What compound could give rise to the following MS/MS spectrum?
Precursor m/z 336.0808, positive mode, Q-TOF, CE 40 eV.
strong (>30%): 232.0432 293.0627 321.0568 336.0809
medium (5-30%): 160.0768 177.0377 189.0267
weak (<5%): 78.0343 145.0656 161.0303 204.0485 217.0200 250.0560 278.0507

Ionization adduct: [M+H]+. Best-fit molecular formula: C18H13N3O2S. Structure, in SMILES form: COc1ccc(-c2cc3[nH]c(-c4ccccn4)nc(=O)c3s2)cc1.
